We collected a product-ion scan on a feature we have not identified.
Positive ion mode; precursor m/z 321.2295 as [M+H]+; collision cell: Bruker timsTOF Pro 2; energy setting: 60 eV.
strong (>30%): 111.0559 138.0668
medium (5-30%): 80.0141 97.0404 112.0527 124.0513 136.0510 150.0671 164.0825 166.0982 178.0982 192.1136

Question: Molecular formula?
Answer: C17H28N4O2
Question: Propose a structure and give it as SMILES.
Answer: CCOc1ccc(N2CCCC(CNC(=O)C(C)(C)C)C2)nn1
